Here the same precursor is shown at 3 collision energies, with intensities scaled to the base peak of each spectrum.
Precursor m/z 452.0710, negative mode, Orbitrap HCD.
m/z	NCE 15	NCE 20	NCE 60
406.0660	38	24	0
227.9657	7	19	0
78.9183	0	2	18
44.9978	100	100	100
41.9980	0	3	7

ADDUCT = [M+HCOO]-
FRAGMENTS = 406.0660 C19H21BrNO4-, 227.9657 C8H7BrNO2-, 78.9183 Br-
FORMULA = C19H22BrNO4
SMILES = COc1ccc(Br)c(C(=O)NCC(OCCO)c2ccc(C)cc2)c1
